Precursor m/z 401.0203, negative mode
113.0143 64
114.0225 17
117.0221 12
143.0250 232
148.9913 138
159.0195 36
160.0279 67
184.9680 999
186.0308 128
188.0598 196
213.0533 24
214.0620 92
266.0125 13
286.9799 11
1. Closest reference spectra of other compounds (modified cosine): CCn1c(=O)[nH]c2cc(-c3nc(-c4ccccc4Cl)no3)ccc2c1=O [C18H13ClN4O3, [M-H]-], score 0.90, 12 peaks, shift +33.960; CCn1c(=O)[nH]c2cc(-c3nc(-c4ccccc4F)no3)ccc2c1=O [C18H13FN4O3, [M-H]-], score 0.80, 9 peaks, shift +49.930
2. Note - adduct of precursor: [M-H]-
3. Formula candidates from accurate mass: C17H16Cl2O7 (+0.7 ppm), C18H12Cl2N4O3 (-2.7 ppm), C14H12FN2O9P (+2.8 ppm), C11H12FN8O2PS2 (+7.3 ppm), C12H12FN6O5PS (-8.9 ppm); 282 CHNOPSFCl formulas within 10 ppm
4. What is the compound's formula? C18H12Cl2N4O3
5. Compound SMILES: c1(-c2nc(-c3c(Cl)cccc3Cl)no2)ccc2c(=O)n(CC)c(=O)[nH]c2c1
6. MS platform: Bruker timsTOF Pro 2
7. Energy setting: 60 eV
8. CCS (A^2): 196.5
